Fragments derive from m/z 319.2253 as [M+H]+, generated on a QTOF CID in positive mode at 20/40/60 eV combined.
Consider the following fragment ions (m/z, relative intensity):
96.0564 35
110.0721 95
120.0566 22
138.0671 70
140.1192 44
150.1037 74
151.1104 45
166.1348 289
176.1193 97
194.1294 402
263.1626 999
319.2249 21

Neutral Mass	318.2168
Neutral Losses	C4H8 (butene) to 263.1626
Formula	C16H26N6O
Smiles	CC(C(=O)Nc1cc(C(C)(C)C)nn1C(C)(C)C)n1cncn1
Name	N-(1,3-di-tert-butyl-1H-pyrazol-5-yl)-2-(1H-1,2,4-triazol-1-yl)propanamide
